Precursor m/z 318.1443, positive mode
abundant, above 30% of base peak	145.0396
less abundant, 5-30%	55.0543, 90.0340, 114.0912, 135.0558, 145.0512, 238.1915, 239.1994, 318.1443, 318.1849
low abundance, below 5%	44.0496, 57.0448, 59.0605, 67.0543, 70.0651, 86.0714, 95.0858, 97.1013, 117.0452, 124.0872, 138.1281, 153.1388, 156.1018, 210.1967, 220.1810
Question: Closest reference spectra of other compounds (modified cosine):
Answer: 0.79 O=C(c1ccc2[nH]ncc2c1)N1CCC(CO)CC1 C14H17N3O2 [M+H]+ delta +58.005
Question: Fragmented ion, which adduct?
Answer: [M+H]+
Question: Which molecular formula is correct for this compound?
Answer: C16H19N3O4
Question: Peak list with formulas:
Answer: 145.0396 C8H5N2O+; 114.0912 C6H12NO+; 55.0543 C4H7+
Question: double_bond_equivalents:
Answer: 9
Question: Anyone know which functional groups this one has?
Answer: carboxylic acid; amide; benzene ring; pyrazole
Question: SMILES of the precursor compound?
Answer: O=C(O)CCN(CC1CCCO1)C(=O)c1ccc2[nH]ncc2c1
Question: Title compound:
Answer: 3-[1-(1H-indazol-5-yl)-N-[(oxolan-2-yl)methyl]formamido]propanoic acid
Question: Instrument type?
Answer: Orbitrap ID-X
Question: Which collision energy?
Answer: merged NCE 20/30/60
